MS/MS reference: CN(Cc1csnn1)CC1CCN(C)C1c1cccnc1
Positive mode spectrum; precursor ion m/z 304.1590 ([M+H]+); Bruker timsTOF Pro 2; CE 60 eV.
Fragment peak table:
{"moz": [70.996, 80.051, 113.030, 117.058, 130.066, 132.081, 142.044], "y": [100, 24, 10, 76, 78, 16, 17]}
CCS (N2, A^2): 168.0
